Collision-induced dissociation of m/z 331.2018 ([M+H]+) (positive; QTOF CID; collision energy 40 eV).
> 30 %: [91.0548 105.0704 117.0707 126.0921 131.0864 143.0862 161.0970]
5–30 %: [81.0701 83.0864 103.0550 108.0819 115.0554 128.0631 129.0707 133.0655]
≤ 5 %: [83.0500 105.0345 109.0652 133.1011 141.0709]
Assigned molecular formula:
C19H26N2O3
Predicted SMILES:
c1ccccc1C1(C(=O)NC2CCC(C(N)=O)CC2)CCOCC1
